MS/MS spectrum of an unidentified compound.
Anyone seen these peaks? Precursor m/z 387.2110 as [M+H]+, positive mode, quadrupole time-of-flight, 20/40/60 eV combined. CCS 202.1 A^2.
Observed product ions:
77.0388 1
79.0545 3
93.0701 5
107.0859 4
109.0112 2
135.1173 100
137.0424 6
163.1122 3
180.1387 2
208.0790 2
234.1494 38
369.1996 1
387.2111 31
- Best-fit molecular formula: C22H30N2O2S
- SMILES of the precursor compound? O=C(CCNC(=O)C12CC3CC(CC(C3)C1)C2)NCCSc1ccccc1
